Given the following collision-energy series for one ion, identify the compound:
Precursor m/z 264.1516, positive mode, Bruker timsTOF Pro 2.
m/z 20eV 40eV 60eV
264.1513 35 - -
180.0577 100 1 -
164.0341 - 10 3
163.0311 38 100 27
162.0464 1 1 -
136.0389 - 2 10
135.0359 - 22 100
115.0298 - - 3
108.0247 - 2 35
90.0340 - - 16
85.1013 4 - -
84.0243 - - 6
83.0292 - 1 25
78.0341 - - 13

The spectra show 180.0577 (C8H7FN3O+) as the strongest signal at low energy, with 135.0359 (C7H4FN2+) taking its place at high energy.
How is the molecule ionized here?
[M+H]+
For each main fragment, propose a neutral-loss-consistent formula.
180.0577 C8H7FN3O+; 163.0311 C8H4FN2O+; 135.0359 C7H4FN2+
Which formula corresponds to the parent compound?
C14H18FN3O
Elucidated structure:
CC(NC(=O)c1nc2ccccn2c1F)C(C)(C)C
